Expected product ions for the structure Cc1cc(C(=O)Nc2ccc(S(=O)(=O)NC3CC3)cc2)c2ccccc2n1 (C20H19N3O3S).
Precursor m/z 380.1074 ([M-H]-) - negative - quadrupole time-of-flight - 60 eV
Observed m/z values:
117.0227	5	C7H3NO-
118.0300	10	C7H4NO-
134.0248	4
142.0665	100	C10H8N-
260.0967	15	C17H12N2O-
CCS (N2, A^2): 197.8
